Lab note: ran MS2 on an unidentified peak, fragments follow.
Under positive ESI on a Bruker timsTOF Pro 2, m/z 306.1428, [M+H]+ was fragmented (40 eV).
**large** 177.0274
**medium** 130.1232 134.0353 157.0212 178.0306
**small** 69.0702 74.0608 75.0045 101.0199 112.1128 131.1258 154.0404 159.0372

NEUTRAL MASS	305.1351
PRECURSOR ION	C13H19F3N3O2+
FRAGMENTS	177.0274 C6H4F3N2O+; 134.0353 C6H4N3O+; 130.1232 C7H16NO+
FORMULA	C13H18F3N3O2
RDBE	5
GROUPS	amide; morpholine; pyrazole; trifluoromethyl
NAME	4-[5-methyl-3-(trifluoromethyl)-1H-pyrazole-4-carbonyl]-2-propylmorpholine
SMILES	CCCC1CN(C(=O)c2c(C(F)(F)F)n[nH]c2C)CCO1
